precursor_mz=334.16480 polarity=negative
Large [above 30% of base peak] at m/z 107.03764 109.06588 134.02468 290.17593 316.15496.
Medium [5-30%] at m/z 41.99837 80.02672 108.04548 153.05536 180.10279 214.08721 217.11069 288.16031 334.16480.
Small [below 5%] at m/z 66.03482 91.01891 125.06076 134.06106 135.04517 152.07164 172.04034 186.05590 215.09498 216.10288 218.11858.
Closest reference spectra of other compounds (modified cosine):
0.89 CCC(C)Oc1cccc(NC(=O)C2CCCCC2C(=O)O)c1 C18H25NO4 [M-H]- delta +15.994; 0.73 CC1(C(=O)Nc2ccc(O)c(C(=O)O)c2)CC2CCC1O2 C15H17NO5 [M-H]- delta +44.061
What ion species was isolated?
[M-H]-
Formula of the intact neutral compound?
C18H25NO5
Compute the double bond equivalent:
7
Molecular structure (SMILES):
CCOCCOc1cccc(NC(=O)C2CCCCC2C(=O)O)c1
Instrument:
Orbitrap ID-X, MSn scans merged into one pseudo-MS2
Energy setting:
stepped or merged NCE 20/30/40/60
